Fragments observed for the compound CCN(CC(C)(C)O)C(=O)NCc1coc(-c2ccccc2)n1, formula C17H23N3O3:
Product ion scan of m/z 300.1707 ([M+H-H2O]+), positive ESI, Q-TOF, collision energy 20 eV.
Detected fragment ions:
mz:300.171 ab:100
mz:201.067 ab:70
mz:197.128 ab:13
mz:158.061 ab:51
mz:130.064 ab:4
mz:126.092 ab:51
mz:105.036 ab:3
mz:103.055 ab:2
mz:100.112 ab:42
mz:98.097 ab:17
Collision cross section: 173.1
